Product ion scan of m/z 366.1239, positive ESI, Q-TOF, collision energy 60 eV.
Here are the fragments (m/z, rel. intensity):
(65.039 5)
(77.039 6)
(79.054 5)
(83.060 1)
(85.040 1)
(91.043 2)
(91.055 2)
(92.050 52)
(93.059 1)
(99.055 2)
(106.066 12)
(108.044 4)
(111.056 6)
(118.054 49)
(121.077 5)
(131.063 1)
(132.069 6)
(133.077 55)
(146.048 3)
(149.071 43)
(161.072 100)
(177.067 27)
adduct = [M+H]+
formula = C15H19N5O4S
smiles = Cn1c(=O)n(C)c2cc(S(=O)(=O)N3CCN4C(=O)NCC4C3)ccc21
